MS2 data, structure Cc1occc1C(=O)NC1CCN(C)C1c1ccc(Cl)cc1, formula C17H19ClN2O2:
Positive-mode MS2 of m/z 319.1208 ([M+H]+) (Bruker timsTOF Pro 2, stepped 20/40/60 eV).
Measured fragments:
109.029	999	C6H5O2+
115.055	43	C9H7+
116.062	49	C9H8+
125.016	24	C7H6Cl+
128.062	29	C10H8+
158.097	41	C11H12N+
159.104	58	C11H13N+
180.058	33	C10H11ClN+
192.058	24	C11H11ClN+
194.073	223	C11H13ClN+
276.080	22	C15H15ClNO2+
319.122	687	C17H20ClN2O2+
